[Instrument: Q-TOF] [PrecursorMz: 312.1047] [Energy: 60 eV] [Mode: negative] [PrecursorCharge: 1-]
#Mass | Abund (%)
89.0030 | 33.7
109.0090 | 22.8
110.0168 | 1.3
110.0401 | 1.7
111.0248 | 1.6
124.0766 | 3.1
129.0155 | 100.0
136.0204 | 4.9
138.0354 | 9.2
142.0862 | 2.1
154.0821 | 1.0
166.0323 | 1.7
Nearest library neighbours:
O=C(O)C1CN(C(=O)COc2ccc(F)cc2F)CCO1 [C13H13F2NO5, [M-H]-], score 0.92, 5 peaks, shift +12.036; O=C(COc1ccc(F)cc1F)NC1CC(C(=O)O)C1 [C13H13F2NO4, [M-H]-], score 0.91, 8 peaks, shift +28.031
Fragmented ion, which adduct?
[M-H]-
Which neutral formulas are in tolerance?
C15H17F2NO4 (-1.9 ppm), C10H23N3O4S2 (-3.3 ppm), C8H17F2N7O2S (-4.1 ppm), C12H17FN5O2P (+5.1 ppm), C13H19N3O4S (+7.5 ppm); 43 CHNOPSFCl formulas within 10 ppm
State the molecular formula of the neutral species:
C15H17F2NO4
Formula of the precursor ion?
C15H16F2NO4-
What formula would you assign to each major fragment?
136.0204 C7H3FNO-; 129.0155 C6H3F2O-; 124.0766 C7H10NO-; 109.0090 C6H2FO-; 89.0030 C6HO-
Structure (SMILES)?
O=C(COc1ccc(F)cc1F)NC1CCC(C(=O)O)CC1
